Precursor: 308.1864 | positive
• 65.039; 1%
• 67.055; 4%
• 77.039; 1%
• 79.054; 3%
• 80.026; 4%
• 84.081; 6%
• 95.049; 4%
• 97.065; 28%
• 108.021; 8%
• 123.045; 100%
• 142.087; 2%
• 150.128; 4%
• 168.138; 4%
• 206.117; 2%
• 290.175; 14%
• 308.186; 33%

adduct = [M+H]+
neutral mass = 307.1784
candidate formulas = C10H25N7O2S (+0.3 ppm), C17H25NO4 (+2.5 ppm), C12H26ClN5O2 (+5.3 ppm), C15H22FN5O (-5.6 ppm); 15 CHNOPSFCl formulas within 10 ppm
formula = C17H25NO4
fragments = 290.175 C17H24NO3+, 168.138 C10H18NO+, 150.128 C10H16N+, 123.045 C7H7O2+, 108.021 C6H4O2+, 97.065 C6H9O+, 95.049 C6H7O+, 84.081 C5H10N+
smiles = CCc1occc1C(=O)N1CC(C)(C)OC2(CCCOC2)C1
instrument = Bruker timsTOF Pro 2
collision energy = stepped 20/40/60 eV
ccs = 168.3
